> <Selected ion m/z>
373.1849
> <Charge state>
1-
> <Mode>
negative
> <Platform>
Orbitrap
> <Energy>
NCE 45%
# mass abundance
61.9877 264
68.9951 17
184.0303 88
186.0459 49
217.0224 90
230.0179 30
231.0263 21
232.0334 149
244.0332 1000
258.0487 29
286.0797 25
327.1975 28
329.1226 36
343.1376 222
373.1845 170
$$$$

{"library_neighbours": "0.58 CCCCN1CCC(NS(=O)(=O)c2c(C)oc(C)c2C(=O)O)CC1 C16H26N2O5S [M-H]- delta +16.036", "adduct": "[M-H]-", "neutral_mass": "374.1940", "formula": "C20H27FN4S", "smiles": "CCN(CC)CCCC(C)Nc1c(C#N)c(SC)nc2ccc(F)cc12", "name": "4-))4-(Diethylamino)-1-methylbutyl(amino-6-fluoro-2-(methylsulfanyl)-3-quinolinecarbonitrile"}
